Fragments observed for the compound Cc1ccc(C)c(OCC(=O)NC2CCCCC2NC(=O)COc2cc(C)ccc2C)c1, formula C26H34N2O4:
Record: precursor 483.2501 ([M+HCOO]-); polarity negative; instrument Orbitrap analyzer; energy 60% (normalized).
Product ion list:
peak_mz = 44.9976 h = 24 / peak_mz = 120.0808 h = 18 / peak_mz = 121.0648 h = 100 / peak_mz = 178.0857 h = 5
